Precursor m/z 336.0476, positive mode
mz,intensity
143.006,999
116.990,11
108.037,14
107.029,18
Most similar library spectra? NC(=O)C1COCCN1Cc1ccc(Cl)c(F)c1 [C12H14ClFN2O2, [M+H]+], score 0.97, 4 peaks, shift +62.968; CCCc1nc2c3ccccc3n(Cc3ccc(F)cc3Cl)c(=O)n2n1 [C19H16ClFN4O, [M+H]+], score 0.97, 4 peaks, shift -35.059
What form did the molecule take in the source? [M+H]+
Monoisotopic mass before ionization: 335.0394
Formula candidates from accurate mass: C13H15ClFNO4S (+2.7 ppm), C16H12Cl2FN3 (+3.3 ppm), C12H18NO4PS2 (-3.5 ppm); 95 CHNOPSFCl formulas within 10 ppm
Deduce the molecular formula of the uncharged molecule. C13H15ClFNO4S
Report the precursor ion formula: C13H16ClFNO4S+
Major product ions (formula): 143.006 C7H5ClF+
If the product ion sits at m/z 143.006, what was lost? C6H11NO4S
Ring/double-bond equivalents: 6
In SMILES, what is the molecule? c1(COC(=O)CN2CCS(=O)(=O)CC2)c(F)cccc1Cl
Instrument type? Bruker timsTOF Pro 2
Which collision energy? 40 eV
Collision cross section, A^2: 178.8
